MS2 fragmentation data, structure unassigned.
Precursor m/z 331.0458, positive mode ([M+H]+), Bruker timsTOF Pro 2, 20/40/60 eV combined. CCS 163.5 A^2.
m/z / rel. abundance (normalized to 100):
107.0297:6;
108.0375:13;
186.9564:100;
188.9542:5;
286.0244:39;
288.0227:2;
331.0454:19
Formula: C13H16BrFN2O2
Smiles: c1(Br)ccc(CN2CCOC(C)C2C(N)=O)c(F)c1
